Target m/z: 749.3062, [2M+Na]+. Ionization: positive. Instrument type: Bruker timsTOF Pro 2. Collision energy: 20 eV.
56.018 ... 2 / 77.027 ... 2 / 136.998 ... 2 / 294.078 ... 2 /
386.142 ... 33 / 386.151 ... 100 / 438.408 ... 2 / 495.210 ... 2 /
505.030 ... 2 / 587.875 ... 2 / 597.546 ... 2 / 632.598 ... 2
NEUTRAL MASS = 363.1583
FORMULA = C21H21N3O3
SMILES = COC(=O)c1ccc2c(=O)n(-c3cccc(C)c3)c(N3CCCC3)nc2c1
